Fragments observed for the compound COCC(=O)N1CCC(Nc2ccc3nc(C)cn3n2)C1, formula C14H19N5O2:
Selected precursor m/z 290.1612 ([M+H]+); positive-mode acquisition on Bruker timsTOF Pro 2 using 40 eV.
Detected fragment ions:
#m/z;relative abundance;Annotation
149.082;100;C7H9N4+
82.066;20;C5H8N+
290.162;11;C14H20N5O2+
175.098;10;C9H11N4+
134.072;9;C7H8N3+
201.114;9;C11H13N4+
133.072;8;
187.098;7;C10H11N4+
218.141;7;C11H16N5+
173.083;6;C9H9N4+
142.087;6;C7H12NO2+
132.056;5;C7H6N3+
122.071;5;
148.077;4;
108.058;4;
84.081;3;C5H10N+
161.084;3;C8H9N4+
262.131;3;C12H16N5O2+
81.045;2;C4H5N2+
CCS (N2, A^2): 171.0
